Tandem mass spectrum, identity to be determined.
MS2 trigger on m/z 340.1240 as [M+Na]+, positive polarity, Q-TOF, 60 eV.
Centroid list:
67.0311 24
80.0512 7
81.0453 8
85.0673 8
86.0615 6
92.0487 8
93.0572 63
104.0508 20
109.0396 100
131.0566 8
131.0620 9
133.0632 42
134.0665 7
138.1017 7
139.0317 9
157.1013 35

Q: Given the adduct [M+Na]+, what is the neutral mass? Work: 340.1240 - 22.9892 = 317.1348 Da.
Within 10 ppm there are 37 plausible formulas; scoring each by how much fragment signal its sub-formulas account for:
C14H18F3N3O2 -1.0 ppm, 98%
C17H17F2N3O +2.6 ppm, 98%
C9H16FN9O3 -3.9 ppm, 98%
C10H20N7O3P -5.5 ppm, 98%
C14H21F2N3OS -8.1 ppm, 98%
Candidates C17H17F2N3O and C14H18F3N3O2 share identical fragment coverage; final call C17H17F2N3O (+2.6 ppm, RDBE 10).
Formulas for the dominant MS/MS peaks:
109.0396 C5H5N2O+, loss of C12H12F2NNa
86.0615 C4H8NO+, loss of C13H9F2N2Na
Spectrum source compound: Cc1ccc2c(c1)C(NC(=O)c1cc(C(F)F)ncn1)CCC2, C17H17F2N3O.
